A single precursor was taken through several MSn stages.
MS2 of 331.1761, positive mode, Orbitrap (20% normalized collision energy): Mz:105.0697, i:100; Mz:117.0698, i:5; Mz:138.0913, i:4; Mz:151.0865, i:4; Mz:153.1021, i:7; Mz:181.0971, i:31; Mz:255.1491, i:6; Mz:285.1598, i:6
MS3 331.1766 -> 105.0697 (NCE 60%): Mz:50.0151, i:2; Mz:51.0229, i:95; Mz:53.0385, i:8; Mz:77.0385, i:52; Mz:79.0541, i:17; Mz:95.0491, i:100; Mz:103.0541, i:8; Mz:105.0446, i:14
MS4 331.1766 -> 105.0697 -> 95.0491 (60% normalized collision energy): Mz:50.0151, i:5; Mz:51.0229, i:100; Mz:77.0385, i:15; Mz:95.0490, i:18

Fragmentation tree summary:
C17H23N4O3+ -(C9H14N4O3)-> C8H9+
Adduct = [M+H]+
Formula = C17H22N4O3
Smiles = C1CC(O)(c2cn(CC(=O)NC(C)c3ccccc3)nn2)CCO1
